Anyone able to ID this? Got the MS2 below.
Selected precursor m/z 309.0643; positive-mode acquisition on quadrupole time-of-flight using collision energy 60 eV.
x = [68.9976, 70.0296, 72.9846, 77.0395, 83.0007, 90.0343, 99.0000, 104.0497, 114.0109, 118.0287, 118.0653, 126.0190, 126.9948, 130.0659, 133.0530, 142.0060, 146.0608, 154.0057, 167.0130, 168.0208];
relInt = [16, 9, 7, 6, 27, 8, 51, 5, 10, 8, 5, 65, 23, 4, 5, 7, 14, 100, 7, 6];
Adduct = [M+H]+
Formula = C14H13ClN2O4
Smiles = COc1cc(C(=O)N2CC(C)Oc3c(Cl)cccc32)on1
